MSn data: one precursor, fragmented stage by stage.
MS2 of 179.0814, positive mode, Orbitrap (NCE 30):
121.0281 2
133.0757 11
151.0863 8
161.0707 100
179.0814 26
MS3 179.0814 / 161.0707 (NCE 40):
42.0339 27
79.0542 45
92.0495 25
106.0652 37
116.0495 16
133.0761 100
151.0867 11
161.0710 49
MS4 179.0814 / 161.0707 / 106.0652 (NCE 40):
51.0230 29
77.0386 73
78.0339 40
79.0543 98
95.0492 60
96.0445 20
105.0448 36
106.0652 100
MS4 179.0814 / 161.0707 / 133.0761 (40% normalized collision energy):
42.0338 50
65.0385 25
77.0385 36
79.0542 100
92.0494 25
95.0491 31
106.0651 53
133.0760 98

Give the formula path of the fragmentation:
C9H11N2O2+, minus H2O gives C9H9N2O+, minus C2HNO gives C7H8N+
C9H11N2O2+, minus H2O gives C9H9N2O+, minus CO gives C8H9N2+
Adduct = [M+H]+
Formula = C9H10N2O2
Smiles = Nc1ncc2c(c1C(=O)O)CCC2
